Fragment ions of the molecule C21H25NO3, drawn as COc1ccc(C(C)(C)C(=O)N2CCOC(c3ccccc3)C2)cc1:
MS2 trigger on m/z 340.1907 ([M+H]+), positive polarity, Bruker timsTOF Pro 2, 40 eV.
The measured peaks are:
# major [30-100%]
149.097
# moderate [5-30%]
121.065,109.065
# minor [0-5%]
91.055,164.108,204.139
